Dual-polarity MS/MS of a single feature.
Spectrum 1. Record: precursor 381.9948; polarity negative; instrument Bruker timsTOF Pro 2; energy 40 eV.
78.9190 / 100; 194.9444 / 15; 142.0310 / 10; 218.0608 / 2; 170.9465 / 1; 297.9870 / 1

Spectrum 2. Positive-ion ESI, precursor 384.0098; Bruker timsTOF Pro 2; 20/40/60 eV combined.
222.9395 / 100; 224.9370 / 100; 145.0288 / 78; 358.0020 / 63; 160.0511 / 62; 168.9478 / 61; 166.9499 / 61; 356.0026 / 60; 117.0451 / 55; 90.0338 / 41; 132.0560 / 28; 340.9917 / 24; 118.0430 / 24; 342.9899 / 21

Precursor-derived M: 383.0021 from 381.9948 as [M-H]-, 383.0025 from 384.0098 as [M+H]+.
Q: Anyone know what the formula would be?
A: C16H10BrN5O2
Q: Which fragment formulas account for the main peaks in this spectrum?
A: from the [M-H]- precursor, 194.9444 C8H4BrO-; 142.0310 C9H4NO-; 78.9190 Br-
Q: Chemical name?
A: 5-bromo-N-[3-(1H-1,2,3,4-tetrazol-5-yl)phenyl]-1-benzofuran-2-carboxamide
Q: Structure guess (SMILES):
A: c1(-c2cccc(NC(=O)c3cc4cc(Br)ccc4o3)c2)nnn[nH]1
